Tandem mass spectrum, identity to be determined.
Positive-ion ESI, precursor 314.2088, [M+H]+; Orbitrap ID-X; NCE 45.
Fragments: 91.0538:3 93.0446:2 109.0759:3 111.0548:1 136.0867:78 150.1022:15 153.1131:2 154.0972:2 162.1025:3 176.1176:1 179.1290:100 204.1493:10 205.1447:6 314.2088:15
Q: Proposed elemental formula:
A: C16H23N7
Q: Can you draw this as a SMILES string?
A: c1(N(C)C)cc(C)nc(N2CCN(c3nccnc3C)CC2)n1
